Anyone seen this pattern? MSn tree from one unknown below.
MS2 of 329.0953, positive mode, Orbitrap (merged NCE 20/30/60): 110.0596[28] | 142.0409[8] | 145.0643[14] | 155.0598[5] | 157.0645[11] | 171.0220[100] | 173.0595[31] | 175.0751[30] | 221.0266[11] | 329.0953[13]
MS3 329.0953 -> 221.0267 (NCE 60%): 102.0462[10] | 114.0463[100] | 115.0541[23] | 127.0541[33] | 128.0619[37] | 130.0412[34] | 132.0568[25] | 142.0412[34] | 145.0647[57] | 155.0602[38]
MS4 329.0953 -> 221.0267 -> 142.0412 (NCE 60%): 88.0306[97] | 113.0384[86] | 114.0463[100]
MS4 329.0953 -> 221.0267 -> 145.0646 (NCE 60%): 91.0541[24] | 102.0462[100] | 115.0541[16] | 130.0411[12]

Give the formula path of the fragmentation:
C17H17N2O3S+ -(C6H8N2)-> C11H9O3S+ -(CH3O2S)-> C10H6O+
C17H17N2O3S+ -(C6H8N2)-> C11H9O3S+ -(CO2S)-> C10H9O+
Adduct: [M+H]+
Formula: C17H16N2O3S
Smiles: COc1ccc(S(=O)(=O)NCc2ccccn2)c2ccccc12
